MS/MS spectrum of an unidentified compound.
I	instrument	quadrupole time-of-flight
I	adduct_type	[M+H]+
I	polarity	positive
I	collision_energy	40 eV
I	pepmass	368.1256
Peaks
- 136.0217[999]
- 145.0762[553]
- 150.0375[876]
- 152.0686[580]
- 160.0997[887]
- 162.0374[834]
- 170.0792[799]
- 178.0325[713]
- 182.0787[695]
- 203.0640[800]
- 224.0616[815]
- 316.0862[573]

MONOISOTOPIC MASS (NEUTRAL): 367.1177. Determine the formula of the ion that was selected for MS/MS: C14H21F3N3O3S+. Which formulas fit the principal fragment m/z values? 178.0325 C9H8NOS+, 170.0792 C6H11F3NO+, 160.0997 C10H12N2+, 150.0375 C8H8NS+, 136.0217 C7H6NS+. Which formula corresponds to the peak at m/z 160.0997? C10H12N2+. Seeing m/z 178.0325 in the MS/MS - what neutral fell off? C5H13F3N2O2. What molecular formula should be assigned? C14H20F3N3O3S. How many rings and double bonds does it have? 5. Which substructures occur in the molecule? alcohol, tertiary amine, aniline nitrogen, sulfonamide, benzene ring, piperazine, trifluoromethyl. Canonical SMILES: NS(=O)(=O)c1ccccc1N1CCN(CC(O)CC(F)(F)F)CC1. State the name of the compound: 2-[4-(4,4,4-trifluoro-2-hydroxybutyl)piperazin-1-yl]benzene-1-sulfonamide.
